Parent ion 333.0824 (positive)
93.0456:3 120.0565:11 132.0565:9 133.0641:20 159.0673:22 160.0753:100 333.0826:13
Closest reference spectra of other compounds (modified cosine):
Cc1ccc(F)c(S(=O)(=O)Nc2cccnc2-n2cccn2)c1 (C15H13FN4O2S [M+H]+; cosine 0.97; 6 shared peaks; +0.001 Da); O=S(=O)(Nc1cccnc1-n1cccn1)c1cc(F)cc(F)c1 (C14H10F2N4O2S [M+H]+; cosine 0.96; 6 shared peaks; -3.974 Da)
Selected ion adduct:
[M+H]+
Formula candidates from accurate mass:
C15H13FN4O2S (+2.4 ppm), C18H18ClO2P (+5.5 ppm), C14H17FO6S (+6.4 ppm), C11H15F3O8 (+9.7 ppm), C17H16O5S (+9.9 ppm); 92 CHNOPSFCl formulas within 10 ppm
MolecularFormula:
C15H13FN4O2S
Structural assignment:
Cc1ccc(F)cc1S(=O)(=O)Nc1cccnc1-n1cccn1
Instrument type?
Bruker timsTOF Pro 2
CE:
20/40/60 eV combined
Collision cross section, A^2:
164.9
